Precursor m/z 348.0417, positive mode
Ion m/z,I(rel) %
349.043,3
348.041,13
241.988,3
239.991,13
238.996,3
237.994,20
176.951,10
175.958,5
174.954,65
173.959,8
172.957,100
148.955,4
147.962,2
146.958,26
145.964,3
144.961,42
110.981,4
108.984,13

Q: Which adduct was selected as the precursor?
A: [M+H]+
Q: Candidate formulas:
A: C15H11Cl2N5O (+1.0 ppm), C11H12ClFN5O3P (-1.8 ppm), C7H14ClF4N3O4S (+4.2 ppm), C15H6N7O2P (+6.8 ppm), C11H14F4NO3PS (-6.9 ppm); 110 CHNOPSFCl formulas within 10 ppm
Q: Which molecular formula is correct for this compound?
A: C15H11Cl2N5O
Q: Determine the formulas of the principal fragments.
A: 237.994 C10H6Cl2N3+, 172.957 C7H3Cl2O+, 144.961 C6H3Cl2+, 108.984 C6H2Cl+
Q: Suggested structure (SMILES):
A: Cc1ccc(-n2nccc2NC(=O)c2cc(Cl)ccc2Cl)nn1
Q: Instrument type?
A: Bruker timsTOF Pro 2
Q: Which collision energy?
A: 20/40/60 eV combined
Q: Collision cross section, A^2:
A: 175.0
